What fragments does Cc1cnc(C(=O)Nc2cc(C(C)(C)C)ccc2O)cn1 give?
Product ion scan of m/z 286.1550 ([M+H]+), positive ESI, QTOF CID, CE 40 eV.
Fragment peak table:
M/Z = 93.045 121.040 212.082 224.119 238.098 252.114 253.121 268.145
height = 0.97 0.12 1.00 0.07 0.24 0.87 0.49 0.47
ann = [C5H5N2+] [C6H5N2O+] [C12H10N3O+] [C14H14N3+] [C14H12N3O+] [C15H14N3O+] [C15H15N3O+] [C16H18N3O+]
Collision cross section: 172.1
